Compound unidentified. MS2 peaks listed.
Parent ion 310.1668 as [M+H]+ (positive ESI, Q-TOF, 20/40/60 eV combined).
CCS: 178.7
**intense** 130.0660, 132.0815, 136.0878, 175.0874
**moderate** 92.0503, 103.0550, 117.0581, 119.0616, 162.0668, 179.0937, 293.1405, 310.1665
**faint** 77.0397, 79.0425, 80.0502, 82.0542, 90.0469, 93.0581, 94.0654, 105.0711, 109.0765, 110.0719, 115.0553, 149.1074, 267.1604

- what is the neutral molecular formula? C17H19N5O
- Structural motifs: urea, pyridine
- Give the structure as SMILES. O=C(Nc1ccc(C2CC2)nn1)NC(c1ccncc1)C1CC1
- What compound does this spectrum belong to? 3-[cyclopropyl(pyridin-4-yl)methyl]-1-(6-cyclopropylpyridazin-3-yl)urea
